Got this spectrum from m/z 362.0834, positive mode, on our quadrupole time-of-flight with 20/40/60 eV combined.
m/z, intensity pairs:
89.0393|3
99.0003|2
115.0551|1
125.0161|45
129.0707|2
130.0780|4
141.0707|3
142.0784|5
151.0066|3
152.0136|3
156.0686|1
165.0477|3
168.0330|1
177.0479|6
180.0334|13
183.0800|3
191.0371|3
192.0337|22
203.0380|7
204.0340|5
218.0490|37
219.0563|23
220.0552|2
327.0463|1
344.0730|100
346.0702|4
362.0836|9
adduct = [M+H]+
formula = C18H17Cl2N3O
groups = alcohol, aniline nitrogen, nitrile, benzene ring, pyridine, pyrrolidine, aryl chloride
smiles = Cc1c(Cl)cnc(N2CCC(O)(Cc3cccc(Cl)c3)C2)c1C#N
name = 5-chloro-2-{3-[(3-chlorophenyl)methyl]-3-hydroxypyrrolidin-1-yl}-4-methylpyridine-3-carbonitrile
